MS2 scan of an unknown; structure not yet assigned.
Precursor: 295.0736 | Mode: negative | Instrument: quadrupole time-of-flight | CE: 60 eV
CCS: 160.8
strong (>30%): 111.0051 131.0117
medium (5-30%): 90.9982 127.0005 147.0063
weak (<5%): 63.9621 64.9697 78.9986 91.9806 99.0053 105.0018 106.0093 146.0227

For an [M-H]- ion, the uncharged species has mass 295.0736 + 1.0073 = 296.0809 Da.
50 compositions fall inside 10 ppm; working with C11H15F3N2O2S (+0.8 ppm; RDBE 4).
Interpretation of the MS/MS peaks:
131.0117 C6H2F3-, loss of C5H12N2O2S
111.0051 C6HF2-, loss of C5H13FN2O2S
90.9982 C6F-, loss of C5H14F2N2O2S
Record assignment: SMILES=CCCC(N)CNS(=O)(=O)c1cc(F)c(F)c(F)c1; formula=C11H15F3N2O2S
